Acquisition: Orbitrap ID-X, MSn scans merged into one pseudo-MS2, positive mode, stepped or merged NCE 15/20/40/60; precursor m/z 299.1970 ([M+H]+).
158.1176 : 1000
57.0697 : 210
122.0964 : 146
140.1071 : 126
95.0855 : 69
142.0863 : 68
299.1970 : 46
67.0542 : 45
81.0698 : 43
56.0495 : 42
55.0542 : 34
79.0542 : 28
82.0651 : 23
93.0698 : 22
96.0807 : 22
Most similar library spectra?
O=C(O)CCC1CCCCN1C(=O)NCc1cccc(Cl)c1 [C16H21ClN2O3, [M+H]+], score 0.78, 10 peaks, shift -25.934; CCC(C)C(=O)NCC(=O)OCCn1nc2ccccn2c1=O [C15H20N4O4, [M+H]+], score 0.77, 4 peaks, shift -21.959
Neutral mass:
298.1893
Which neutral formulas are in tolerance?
C8H26N8O2S (-0.7 ppm), C15H26N2O4 (+1.6 ppm), C13H28F2N2OS (+2.3 ppm), C16H22N6 (-2.9 ppm), C10H27ClN6O2 (+4.4 ppm); 7 CHNOPSFCl formulas within 5 ppm
State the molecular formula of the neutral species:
C15H26N2O4
Which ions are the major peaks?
158.1176 C8H16NO2+, 122.0964 C8H12N+, 57.0697 C4H9+
What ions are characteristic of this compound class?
57.0697 = butyl cation
Structure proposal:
CC(C)(C)C(=O)NCC(=O)N1CCC(CCC(=O)O)CC1
